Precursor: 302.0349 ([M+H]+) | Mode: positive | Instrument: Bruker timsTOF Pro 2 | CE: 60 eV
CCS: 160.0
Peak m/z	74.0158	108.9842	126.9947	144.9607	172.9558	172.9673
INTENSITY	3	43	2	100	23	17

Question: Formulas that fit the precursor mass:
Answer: C7H10F2N3O6P (+0.3 ppm), C13H13Cl2NO3 (+1.2 ppm), C9H14ClFNO5P (-2.0 ppm), C11H9ClF5NO (-5.5 ppm); 59 CHNOPSFCl formulas within 10 ppm
Question: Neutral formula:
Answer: C13H13Cl2NO3
Question: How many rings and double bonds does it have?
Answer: 7
Question: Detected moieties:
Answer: carboxylic acid; amide; benzene ring; aryl chloride
Question: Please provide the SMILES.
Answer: O=C(NC1(C(=O)O)CCCC1)c1cccc(Cl)c1Cl
